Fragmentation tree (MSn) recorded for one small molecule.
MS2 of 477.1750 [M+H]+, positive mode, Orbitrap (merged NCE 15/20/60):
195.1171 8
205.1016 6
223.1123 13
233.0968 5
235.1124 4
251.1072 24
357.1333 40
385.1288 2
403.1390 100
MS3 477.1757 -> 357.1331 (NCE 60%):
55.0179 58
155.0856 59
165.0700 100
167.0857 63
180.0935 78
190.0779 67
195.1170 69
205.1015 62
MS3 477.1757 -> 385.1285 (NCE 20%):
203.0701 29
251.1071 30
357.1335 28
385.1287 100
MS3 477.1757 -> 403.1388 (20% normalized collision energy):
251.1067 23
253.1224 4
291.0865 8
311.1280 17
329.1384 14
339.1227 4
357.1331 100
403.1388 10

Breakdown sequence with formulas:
C24H29O10+ -(C4H8O4)-> C20H21O6+
C24H29O10+ -(C3H8O3)-> C21H21O7+
C24H29O10+ -(C3H6O2)-> C21H23O8+
- Formula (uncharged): C24H28O10
- Molecule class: Lipids and lipid-like molecules > Prenol lipids > Terpene lactones
- Molecular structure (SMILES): C(C)(=O)OC1CCC2C3(CC(c4ccoc4)OC3=O)C(C)=CCC2(C(=O)OC)C1(O)C(=O)OC
